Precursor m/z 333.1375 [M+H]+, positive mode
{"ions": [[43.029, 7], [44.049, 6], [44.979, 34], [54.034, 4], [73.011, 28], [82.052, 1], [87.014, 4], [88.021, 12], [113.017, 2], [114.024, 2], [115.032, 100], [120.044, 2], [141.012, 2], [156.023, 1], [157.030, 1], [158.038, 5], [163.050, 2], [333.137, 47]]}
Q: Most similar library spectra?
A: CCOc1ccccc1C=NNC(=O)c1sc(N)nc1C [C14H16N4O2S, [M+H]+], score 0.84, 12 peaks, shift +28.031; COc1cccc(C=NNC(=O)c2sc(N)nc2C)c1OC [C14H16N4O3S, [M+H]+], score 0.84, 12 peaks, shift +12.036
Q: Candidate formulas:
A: C14H22FN2O4P (+0.3 ppm), C16H20N4O2S (-1.4 ppm), C11H23F2N2O5P (-3.1 ppm), C10H26Cl2N6S (-4.4 ppm); 30 CHNOPSFCl formulas within 5 ppm
Q: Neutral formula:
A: C16H20N4O2S
Q: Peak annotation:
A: 158.038 C5H8N3OS+; 115.032 C4H7N2S+; 43.029 CH3N2+
Q: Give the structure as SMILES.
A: c1(C=NNC(=O)c2sc(N)nc2C)ccc(OCCCC)cc1
Q: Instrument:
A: Orbitrap ID-X, MSn scans merged into one pseudo-MS2
Q: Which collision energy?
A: merged NCE 20/40/45/60
